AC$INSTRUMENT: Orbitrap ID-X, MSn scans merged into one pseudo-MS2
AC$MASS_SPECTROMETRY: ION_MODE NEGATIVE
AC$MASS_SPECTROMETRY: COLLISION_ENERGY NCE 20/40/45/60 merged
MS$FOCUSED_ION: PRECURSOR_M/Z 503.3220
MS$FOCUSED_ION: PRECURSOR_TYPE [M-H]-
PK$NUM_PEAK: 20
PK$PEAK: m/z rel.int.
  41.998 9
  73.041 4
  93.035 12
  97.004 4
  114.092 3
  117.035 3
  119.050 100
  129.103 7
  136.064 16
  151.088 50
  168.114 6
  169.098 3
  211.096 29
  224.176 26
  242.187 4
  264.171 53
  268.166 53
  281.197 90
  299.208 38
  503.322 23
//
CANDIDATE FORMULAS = C20H47ClF2N8S (-1.6 ppm), C21H45N8O4P (-1.7 ppm), C27H44N4O5 (-3.8 ppm), C18H46FN8O5P (-4.0 ppm); 49 CHNOPSFCl formulas within 5 ppm
FORMULA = C27H44N4O5
PRECURSOR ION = C27H43N4O5-
FRAGMENTS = 299.208 C14H27N4O3-; 281.197 C14H25N4O2-; 268.166 C13H22N3O3-; 264.171 C14H22N3O2-; 224.176 C12H22N3O-; 211.096 C9H13N3O3-; 151.088 C8H11N2O-; 119.050 C8H7O-
DIAGNOSTIC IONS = 41.998 = cyanate
SMILES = CCCCCC(=O)NC(Cc1ccc(O)cc1)C(=O)NC(C(=O)NCCCCCC(N)=O)C(C)CC
NAME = dihexa
